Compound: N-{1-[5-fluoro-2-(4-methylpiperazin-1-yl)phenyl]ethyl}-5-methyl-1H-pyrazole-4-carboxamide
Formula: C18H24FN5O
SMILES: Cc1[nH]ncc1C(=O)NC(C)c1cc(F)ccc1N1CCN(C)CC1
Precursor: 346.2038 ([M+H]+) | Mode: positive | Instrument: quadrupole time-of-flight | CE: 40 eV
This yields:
{70.067|107,109.041|704,136.056|167,148.056|75,149.064|111,150.072|201,158.097|22,162.072|141,163.079|170,176.086|23,178.103|999,190.103|24,192.106|107,195.130|136,206.122|481,220.137|23,221.145|376}
